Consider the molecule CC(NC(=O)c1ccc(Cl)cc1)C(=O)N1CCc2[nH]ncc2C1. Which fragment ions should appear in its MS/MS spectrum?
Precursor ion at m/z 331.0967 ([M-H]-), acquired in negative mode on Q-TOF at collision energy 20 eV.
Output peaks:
tall: m/z 225.0436 [C10H10ClN2O2-]	331.0972 [C16H16ClN4O2-]
medium: m/z 122.0721 [C6H8N3-]	208.0166 [C10H7ClNO2-]	237.0430 [C11H10ClN2O2-]
